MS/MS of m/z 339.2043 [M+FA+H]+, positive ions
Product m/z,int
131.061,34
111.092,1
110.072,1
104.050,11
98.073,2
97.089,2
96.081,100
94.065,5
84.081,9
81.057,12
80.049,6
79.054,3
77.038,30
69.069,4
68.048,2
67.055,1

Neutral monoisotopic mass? 292.1899
Provide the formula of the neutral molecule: C15H24N4O2
Which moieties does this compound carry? methoxy, tertiary amine, urea, pyridine, piperazine
In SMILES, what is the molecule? COc1ccc(CNC(=O)N2CCN(C(C)C)CC2)cn1
Which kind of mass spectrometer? Bruker timsTOF Pro 2
Which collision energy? 60 eV
CCS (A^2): 176.1
